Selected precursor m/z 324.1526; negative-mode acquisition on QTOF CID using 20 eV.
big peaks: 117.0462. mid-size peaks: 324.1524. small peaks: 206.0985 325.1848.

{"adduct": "[M-H]-", "formula": "C19H20FN3O", "groups": "amide; benzene ring; imidazole; aryl fluoride", "smiles": "CCCC(=O)NC(Cn1cnc2ccccc21)c1ccc(F)cc1"}
